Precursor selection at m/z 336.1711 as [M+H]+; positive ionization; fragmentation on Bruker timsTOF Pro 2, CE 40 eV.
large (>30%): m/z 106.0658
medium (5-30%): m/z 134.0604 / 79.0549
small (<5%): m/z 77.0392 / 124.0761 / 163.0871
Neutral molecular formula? C20H21N3O2. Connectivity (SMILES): C1CC(Oc2cccc(C#N)c2)CCN1C(=O)c1cc(CC)ccn1.
